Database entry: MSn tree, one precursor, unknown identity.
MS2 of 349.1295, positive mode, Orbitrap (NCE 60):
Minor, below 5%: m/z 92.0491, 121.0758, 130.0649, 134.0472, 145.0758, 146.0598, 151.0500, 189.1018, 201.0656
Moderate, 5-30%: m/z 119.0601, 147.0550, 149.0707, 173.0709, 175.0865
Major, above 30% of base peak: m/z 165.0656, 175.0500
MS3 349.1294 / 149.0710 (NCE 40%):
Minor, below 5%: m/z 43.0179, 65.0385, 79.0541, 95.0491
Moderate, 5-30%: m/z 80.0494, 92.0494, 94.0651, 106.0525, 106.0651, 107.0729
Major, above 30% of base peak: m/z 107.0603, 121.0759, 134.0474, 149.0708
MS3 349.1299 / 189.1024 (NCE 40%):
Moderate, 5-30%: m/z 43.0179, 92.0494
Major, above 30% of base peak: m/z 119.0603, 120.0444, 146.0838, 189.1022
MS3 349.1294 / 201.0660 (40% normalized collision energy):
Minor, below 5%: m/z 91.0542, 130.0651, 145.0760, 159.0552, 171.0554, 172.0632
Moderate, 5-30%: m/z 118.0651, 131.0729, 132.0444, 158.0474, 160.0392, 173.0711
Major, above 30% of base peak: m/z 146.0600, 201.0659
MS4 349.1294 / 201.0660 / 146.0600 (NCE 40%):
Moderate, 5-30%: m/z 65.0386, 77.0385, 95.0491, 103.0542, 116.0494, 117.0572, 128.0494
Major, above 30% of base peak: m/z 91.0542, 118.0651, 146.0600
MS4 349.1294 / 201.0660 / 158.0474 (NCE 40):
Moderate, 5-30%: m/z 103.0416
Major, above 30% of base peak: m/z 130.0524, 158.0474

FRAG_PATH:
C19H17N4O3+, minus C11H8N2O2 gives C8H9N2O+
C19H17N4O3+, minus C8H8N2O gives C11H9N2O2+, minus C2HNO gives C9H8NO+
C19H17N4O3+, minus C8H8N2O gives C11H9N2O2+, minus C2H3O gives C9H6N2O+
Adduct: [M+H]+
Formula: C19H16N4O3
Smiles: Cc1ccc(NC(=O)c2ccc3[nH]c(=O)n(C)c3c2)cc1-c1ncco1
